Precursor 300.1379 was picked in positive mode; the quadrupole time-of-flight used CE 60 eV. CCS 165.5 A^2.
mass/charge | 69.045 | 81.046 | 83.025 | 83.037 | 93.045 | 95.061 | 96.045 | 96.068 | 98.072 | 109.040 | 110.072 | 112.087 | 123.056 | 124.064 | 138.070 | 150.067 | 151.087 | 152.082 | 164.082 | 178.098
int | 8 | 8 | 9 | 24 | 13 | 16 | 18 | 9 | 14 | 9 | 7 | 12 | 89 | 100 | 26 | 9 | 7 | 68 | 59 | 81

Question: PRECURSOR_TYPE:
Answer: [M+H]+
Question: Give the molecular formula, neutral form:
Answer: C13H21N3O3S
Question: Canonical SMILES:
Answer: COc1cc(C)nc(N2CCC(C)(C)S(=O)(=O)CC2)n1
